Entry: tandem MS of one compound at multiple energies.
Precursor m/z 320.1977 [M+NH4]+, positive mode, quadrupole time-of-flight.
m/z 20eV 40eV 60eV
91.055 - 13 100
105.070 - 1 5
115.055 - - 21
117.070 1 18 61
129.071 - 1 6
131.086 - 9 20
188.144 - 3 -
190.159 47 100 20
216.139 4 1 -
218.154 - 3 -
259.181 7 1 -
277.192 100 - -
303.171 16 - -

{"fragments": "303.171 C17H23N2O3+, 131.086 C10H11+, 117.070 C9H9+, 115.055 C9H7+, 91.055 C7H7+", "formula": "C17H22N2O3", "smiles": "CCc1ncoc1C(=O)N(C)Cc1cc(C)c(OC)c(C)c1"}
